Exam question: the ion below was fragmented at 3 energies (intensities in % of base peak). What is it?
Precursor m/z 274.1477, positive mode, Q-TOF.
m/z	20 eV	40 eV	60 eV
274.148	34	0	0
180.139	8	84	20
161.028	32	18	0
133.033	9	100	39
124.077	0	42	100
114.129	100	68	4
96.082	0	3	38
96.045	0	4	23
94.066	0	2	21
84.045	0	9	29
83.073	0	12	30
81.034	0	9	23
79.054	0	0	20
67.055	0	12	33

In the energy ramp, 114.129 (C7H16N+) starts as the base peak and 124.077 (C7H10NO+) ends as it.
adduct	[M+H]+
fragments	180.139 C11H18NO+; 161.028 C6H9O3S+; 133.033 C5H9O2S+; 124.077 C7H10NO+; 114.129 C7H16N+; 96.082 C6H10N+; 96.045 C5H6NO+; 94.066 C6H8N+
formula	C13H23NO3S
smiles	CC(C)CN(C(=O)CC1CCS(=O)(=O)C1)C1CC1
